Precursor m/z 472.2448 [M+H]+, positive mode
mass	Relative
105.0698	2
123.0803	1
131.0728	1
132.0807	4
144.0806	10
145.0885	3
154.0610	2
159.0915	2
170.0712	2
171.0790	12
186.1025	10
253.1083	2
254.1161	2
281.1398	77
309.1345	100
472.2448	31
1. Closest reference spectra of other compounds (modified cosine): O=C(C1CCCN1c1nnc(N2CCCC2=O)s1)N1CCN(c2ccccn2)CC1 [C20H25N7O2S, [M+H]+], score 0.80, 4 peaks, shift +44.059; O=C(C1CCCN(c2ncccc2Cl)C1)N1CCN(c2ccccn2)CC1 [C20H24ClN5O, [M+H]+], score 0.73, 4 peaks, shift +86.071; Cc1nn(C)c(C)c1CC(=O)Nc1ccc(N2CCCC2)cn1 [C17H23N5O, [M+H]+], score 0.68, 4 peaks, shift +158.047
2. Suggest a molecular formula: C26H29N7O2
3. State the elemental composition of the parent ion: C26H30N7O2+
4. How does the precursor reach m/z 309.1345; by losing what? C9H13N3
5. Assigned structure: Cc1cc(C)cc(-n2ccn3c(CCCC(=O)N4CCN(c5ccccn5)CC4)nnc3c2=O)c1
6. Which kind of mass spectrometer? Orbitrap ID-X, MSn scans merged into one pseudo-MS2
7. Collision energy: NCE 20/30/40/60 merged
